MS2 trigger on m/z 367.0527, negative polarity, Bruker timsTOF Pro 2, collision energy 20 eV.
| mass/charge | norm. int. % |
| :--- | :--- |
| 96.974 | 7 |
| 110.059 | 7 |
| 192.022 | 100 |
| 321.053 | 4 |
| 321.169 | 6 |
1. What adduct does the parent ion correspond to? [M-H]-
2. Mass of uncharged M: 368.0598
3. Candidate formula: C16H17ClN2O4S
4. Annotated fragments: 192.022 C10H7ClNO-
5. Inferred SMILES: CN(C)S(=O)(=O)c1ccc(C(=O)NC2CC2c2ccc(Cl)cc2)o1
